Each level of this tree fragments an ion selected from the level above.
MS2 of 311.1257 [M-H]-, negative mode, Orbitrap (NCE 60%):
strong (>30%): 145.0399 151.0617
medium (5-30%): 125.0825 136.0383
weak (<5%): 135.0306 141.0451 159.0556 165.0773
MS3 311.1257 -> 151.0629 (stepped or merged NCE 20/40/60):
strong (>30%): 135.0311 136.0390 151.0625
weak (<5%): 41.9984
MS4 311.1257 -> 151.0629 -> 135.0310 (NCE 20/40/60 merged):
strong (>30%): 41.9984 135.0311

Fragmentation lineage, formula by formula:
C15H15N6O2- -(C9H8N2O)-> C6H7N4O- -(CH4)-> C5H3N4O-
Formula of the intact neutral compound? C15H16N6O2
Identify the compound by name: N-(5-isopropyl-1H-1,2,4-triazol-3-yl)-2-(4-oxo-3(4H)-quinazolinyl)acetamide
Best-matching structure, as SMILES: CC(C)c1nc(NC(=O)Cn2cnc3ccccc3c2=O)n[nH]1
